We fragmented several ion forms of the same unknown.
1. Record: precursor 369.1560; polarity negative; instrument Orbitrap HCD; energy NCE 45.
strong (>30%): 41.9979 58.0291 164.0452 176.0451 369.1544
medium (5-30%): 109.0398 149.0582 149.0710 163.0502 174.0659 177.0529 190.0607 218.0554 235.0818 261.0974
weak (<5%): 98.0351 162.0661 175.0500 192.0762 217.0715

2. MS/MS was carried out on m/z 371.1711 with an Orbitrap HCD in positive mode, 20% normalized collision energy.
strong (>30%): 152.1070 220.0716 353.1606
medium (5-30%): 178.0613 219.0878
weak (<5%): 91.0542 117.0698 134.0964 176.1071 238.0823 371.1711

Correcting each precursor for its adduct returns 370.1633 from 369.1560 as [M-H]-, 370.1638 from 371.1711 as [M+H]+.
Question: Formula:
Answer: C19H22N4O4
Question: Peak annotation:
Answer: from the [M-H]- precursor, 218.0554 C10H8N3O3-, 176.0451 C8H6N3O2-, 164.0452 C7H6N3O2-, 58.0291 C2H4NO-, 41.9979 CNO-
Question: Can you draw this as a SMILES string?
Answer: Cc1[nH]c2cc(=O)[nH]n2c(=O)c1CCC(=O)NC(CO)Cc1ccccc1
Question: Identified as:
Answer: N-(1-benzyl-2-hydroxy-ethyl)-3-(5-methyl-2,7-dioxo-1,4-dihydropyrazolo[1,5-a]pyrimidin-6-yl)propanamide
